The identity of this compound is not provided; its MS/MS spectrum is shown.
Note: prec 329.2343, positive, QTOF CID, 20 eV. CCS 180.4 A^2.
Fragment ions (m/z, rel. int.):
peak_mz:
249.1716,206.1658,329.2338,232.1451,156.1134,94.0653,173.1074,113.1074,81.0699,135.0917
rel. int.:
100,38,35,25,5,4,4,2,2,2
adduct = [M+H]+
neutral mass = 328.2263
precursor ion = C19H29N4O+
fragments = 249.1716 C13H21N4O+; 232.1451 C13H18N3O+; 206.1658 C12H20N3+; 173.1074 C11H13N2+; 156.1134 C7H14N3O+; 94.0653 C6H8N+
formula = C19H28N4O
rdbe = 8
groups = tertiary amine, urea, pyridine, pyrrolidine
smiles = CN(Cc1cccnc1)CC1CCN(C(=O)NC2C=CCCC2)C1
